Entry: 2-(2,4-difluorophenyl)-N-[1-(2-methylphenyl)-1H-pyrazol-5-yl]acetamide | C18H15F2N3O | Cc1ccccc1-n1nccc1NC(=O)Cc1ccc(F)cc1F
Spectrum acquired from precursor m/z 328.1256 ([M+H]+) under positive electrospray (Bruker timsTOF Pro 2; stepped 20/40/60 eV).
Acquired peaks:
strong (>30%): 328.1266 [C18H16F2N3O+] 174.1034
medium (5-30%): 132.0692 147.0923 133.0768 120.0814 127.0361 [C7H5F2+] 130.0658
weak (<5%): 157.0767 131.0648 159.0798 106.0659 91.0547 [C7H7+] 142.0533 146.0829
Collision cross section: 167.4
